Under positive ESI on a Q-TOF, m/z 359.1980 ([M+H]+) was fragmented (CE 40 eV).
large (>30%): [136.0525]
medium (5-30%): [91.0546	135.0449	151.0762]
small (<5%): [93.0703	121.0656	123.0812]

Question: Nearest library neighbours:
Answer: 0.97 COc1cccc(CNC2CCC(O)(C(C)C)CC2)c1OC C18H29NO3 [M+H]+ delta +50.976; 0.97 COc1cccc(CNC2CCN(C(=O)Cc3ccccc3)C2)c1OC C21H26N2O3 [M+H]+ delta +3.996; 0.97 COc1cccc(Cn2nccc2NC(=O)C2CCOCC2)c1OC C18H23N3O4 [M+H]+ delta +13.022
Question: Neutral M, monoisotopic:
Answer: 358.1893
Question: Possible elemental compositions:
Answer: C20H26N2O4 (+4.1 ppm), C14H31FN2O5S (-8.5 ppm), C19H32Cl2N2 (-9.9 ppm); 55 CHNOPSFCl formulas within 10 ppm
Question: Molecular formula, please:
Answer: C20H26N2O4
Question: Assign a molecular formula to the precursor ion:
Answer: C20H27N2O4+
Question: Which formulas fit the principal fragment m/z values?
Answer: 151.0762 C9H11O2+, 136.0525 C8H8O2+, 135.0449 C8H7O2+
Question: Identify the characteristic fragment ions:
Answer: 91.0546 = benzyl/tropylium
Question: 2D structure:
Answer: COc1cccc(CN2CC(OC)CC2COc2cccnc2)c1OC
